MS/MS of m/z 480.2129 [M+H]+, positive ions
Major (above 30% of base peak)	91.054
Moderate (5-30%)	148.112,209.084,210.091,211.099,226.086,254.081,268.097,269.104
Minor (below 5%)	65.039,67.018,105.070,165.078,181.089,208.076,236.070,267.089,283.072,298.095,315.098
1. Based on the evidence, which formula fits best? C26H29N3O6
2. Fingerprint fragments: 91.054 = benzyl/tropylium
3. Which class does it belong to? Pyridines and derivatives / Hydropyridines
4. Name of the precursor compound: Nicardipine
5. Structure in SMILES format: COC(=O)C1=C(C)NC(C)=C(C(=O)OCCN(C)Cc2ccccc2)C1c1cccc([N+](=O)[O-])c1
6. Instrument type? Orbitrap ID-X
7. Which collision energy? NCE 60%
